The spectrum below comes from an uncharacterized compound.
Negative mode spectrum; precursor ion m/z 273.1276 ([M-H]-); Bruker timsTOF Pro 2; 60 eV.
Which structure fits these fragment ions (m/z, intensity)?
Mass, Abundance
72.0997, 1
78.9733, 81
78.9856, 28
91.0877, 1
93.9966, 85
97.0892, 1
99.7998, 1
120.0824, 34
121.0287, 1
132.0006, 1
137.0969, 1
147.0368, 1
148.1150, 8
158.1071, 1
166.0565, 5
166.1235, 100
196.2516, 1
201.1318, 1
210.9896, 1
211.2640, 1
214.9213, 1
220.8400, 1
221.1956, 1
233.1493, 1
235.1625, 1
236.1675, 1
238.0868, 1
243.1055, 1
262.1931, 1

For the [M-H]- case the neutral comes to 273.1276 + 1.0073 = 274.1349 Da.
18 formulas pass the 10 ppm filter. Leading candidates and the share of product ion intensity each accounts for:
C12H22N2O3S -0.9 ppm, 95%
C10H16F2N6O -1.8 ppm, 65%
C7H17F3N6O2 -6.0 ppm, 65%
C12H19FN2O4 +7.3 ppm, 73%
C8H21F2N4O2P -7.8 ppm, 64%
m/z 78.9733 -> HNO2S- (from C12H22N2O3S); no match within C12H19FN2O4.
We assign C12H22N2O3S, which fits the MS/MS peaks best (-0.9 ppm; RDBE = 3).
Fragment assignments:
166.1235 C10H16NO-, loss of C2H5NO2S
120.0824 C8H10N-, loss of C4H11NO3S
93.9966 CH4NO2S-, loss of C11H17NO
78.9856 CH3O2S-, loss of C11H18N2O
78.9733 HNO2S-, loss of C12H20NO
These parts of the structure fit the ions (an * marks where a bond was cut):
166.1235 *CC(=O)NCC1CC2CCC1C2
93.9966 *NS(C)(=O)=O
78.9856 *S(C)(=O)=O
78.9733 *NS(*)(=O)=O
Pretty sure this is N-({bicyclo[2.2.1]heptan-2-yl}methyl)-3-methanesulfonamidopropanamide, C12H22N2O3S, SMILES CS(=O)(=O)NCCC(=O)NCC1CC2CCC1C2.
